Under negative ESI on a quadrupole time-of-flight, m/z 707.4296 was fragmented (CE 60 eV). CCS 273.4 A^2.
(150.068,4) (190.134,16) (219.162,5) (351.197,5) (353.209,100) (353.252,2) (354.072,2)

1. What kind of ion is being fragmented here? [2M-H]-
2. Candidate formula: C19H26N6O
3. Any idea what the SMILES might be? Cc1ncc(C(=O)N2CC(c3nc(C(C)C)n[nH]3)C(C3CC3)C2)c(C)n1
